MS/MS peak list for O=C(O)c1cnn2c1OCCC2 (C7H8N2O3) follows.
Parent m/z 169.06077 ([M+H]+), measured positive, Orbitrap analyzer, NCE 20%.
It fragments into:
strong (>30%): 169.06079 [C7H9N2O3+]
medium (5-30%): 97.03939 [C4H5N2O+] 125.07071 [C6H9N2O+] 141.02937 [C5H5N2O3+]
weak (<5%): 123.01869 [C5H3N2O2+] 151.05008 [C7H7N2O2+]
